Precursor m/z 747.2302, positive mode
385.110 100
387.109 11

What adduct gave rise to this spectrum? [2M+Na]+. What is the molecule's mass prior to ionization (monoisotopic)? 362.1201. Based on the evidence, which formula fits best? C20H18N4OS. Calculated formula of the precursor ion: C40H36N8NaO2S2+. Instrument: Bruker timsTOF Pro 2. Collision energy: 60 eV. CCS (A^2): 256.6.
